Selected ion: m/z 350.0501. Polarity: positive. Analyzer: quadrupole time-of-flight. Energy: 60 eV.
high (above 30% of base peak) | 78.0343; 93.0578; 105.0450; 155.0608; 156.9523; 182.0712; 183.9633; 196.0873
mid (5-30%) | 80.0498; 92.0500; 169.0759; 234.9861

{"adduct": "[M+H]+", "neutral_mass": "349.0426", "precursor_ion": "C15H17BrN3O2+", "formula": "C15H16BrN3O2", "groups": "ester; aniline nitrogen; pyridine; aryl bromide", "smiles": "CCOC(=O)c1nc(N(C)Cc2ccncc2)ccc1Br"}
